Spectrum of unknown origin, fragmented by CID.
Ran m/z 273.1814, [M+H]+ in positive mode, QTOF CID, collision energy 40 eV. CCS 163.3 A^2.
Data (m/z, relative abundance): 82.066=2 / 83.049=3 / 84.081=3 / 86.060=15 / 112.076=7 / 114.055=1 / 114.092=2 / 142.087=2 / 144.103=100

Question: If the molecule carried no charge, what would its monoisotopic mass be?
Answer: 272.1736
Question: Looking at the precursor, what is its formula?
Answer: C13H25N2O4+
Question: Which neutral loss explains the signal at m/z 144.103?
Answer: C6H11NO2
Question: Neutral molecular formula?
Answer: C13H24N2O4
Question: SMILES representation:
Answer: COC1CC(CO)N(CCC(=O)N2CCOCC2)C1
Question: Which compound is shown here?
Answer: 3-[(2S,4R)-2-(hydroxymethyl)-4-methoxypyrrolidin-1-yl]-1-(morpholin-4-yl)propan-1-one
